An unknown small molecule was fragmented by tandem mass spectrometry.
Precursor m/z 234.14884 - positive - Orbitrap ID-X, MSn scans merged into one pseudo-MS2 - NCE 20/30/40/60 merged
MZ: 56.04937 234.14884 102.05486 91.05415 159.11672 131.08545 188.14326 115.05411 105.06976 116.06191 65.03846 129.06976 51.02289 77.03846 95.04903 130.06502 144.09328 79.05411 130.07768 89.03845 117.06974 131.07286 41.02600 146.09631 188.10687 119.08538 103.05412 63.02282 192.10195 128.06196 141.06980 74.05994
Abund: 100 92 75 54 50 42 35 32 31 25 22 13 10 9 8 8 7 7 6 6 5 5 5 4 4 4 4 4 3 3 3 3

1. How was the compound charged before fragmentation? [M+H]+
2. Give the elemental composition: C14H19NO2
3. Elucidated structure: C1(c2ccccc2C)CC(C)N(CC(=O)O)C1
